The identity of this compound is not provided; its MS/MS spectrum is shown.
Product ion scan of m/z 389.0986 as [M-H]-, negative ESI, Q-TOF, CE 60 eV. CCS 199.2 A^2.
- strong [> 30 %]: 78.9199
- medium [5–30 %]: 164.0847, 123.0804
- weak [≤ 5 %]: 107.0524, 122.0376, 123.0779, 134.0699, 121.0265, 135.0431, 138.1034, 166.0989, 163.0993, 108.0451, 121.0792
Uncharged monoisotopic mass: 390.1055
Which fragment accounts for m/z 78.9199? Br-
What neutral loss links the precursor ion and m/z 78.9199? C18H22N4O
Give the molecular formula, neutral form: C18H23BrN4O
What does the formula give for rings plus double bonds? 9
Which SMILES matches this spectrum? CCCc1cc(NC(=O)N2CC(Cc3ccccc3Br)C2)n(C)n1
Name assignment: 3-[(2-bromophenyl)methyl]-N-(1-methyl-3-propyl-1H-pyrazol-5-yl)azetidine-1-carboxamide
